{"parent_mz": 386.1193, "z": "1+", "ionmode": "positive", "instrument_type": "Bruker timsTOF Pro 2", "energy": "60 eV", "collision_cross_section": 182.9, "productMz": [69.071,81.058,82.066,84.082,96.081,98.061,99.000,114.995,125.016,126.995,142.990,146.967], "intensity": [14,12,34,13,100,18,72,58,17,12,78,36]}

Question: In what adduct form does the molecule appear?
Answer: [M+H]+
Question: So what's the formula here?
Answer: C18H24ClNO4S
Question: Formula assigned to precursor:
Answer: C18H25ClNO4S+
Question: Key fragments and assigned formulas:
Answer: 146.967 C5H4ClOS+, 125.016 C7H6Cl+, 99.000 C5H4Cl+, 98.061 C5H8NO+, 96.081 C6H10N+, 84.082 C5H10N+, 82.066 C5H8N+, 69.071 C5H9+
Question: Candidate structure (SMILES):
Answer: O1CCN(S(=O)(=O)c2cc(Cl)ccc2OCCC2CC2)CC2(CC2)C1
